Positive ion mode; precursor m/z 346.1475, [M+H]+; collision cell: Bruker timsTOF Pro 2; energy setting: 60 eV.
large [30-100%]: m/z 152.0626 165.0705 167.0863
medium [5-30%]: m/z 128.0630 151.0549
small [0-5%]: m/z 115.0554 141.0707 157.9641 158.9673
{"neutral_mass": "345.1399", "fragments": "167.0863 C13H11+, 165.0705 C13H9+, 152.0626 C12H8+, 151.0549 C12H7+", "formula": "C19H23NO3S", "smiles": "CCCS(=O)(=O)CC(=O)N(C)Cc1ccccc1-c1ccccc1", "name": "N-({[1,1'-biphenyl]-2-yl}methyl)-N-methyl-2-(propane-1-sulfonyl)acetamide"}
